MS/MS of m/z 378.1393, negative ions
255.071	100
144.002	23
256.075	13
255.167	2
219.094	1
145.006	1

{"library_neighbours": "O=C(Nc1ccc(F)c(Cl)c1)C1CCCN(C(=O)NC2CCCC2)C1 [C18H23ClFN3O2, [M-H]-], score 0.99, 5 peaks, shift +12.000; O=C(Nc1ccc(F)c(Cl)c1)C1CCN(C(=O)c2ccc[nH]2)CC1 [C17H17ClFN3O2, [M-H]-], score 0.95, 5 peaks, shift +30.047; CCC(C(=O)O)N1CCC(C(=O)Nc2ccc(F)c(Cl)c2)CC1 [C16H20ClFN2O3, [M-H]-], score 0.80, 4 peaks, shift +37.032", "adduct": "[M-H]-", "formula": "C19H23ClFN3O2", "precursor_ion": "C19H22ClFN3O2-", "fragments": "255.071 C12H13ClFN2O-, 144.002 C6H4ClFN-", "smiles": "O=C(Nc1ccc(F)c(Cl)c1)C1CCN(C(=O)NC2CC3CC3C2)CC1", "instrument": "Bruker timsTOF Pro 2", "collision_energy": "40 eV", "ccs": "199.9"}
